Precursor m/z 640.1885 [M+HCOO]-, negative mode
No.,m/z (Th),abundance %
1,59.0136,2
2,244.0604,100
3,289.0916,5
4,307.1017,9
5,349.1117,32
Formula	C27H33NO14
Fragments	289.0916 C12H17O8-; 244.0604 C13H10NO4-
Diagnostic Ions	59.0136 = acetate or sugar cross-ring ion
Class	Organic oxygen compounds > Organooxygen compounds > Carbohydrates and carbohydrate conjugates
Smiles	COc1c2ccoc2nc2c(OC)c(OC3OC(C)C(O)C(OC4OC(CO)C(O)C(O)C4O)C3OC(C)=O)ccc12
Name	Haplosidine
Main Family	Rutaceae
Instrument	Orbitrap ID-X
Collision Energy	NCE 15
